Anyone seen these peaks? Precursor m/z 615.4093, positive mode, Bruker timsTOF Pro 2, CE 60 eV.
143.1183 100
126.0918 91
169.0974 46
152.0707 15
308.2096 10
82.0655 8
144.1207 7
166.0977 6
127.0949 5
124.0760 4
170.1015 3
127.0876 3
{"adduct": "[2M+H]+", "neutral_mass": "307.2008", "formula": "C15H25N5O2", "precursor_ion": "C30H51N10O4+", "fragments": "169.0974 C8H13N2O2+, 143.1183 C7H15N2O+, 126.0918 C7H12NO+", "smiles": "c1n[nH]c(C)c1CCCNC(=O)N1CCC(CC(N)=O)CC1"}
